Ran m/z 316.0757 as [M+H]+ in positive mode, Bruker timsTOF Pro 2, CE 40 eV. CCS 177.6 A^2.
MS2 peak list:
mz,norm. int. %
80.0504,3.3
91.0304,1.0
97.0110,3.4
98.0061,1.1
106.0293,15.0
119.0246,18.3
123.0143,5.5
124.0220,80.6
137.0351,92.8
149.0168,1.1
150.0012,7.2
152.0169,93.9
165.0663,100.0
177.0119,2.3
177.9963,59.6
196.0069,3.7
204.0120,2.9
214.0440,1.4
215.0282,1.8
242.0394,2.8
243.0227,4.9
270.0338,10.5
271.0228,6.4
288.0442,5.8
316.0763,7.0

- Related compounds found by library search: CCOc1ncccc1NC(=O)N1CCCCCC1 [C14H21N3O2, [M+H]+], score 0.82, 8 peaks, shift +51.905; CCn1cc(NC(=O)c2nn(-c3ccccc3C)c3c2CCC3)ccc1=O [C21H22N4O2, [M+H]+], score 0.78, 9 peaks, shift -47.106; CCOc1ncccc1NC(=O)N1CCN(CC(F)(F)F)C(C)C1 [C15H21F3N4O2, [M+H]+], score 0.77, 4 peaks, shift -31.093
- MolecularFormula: C15H13N3O3S
- Precursor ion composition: C15H14N3O3S+
- Structure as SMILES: CCn1cc(NC(=O)c2csc(-c3ccco3)n2)ccc1=O
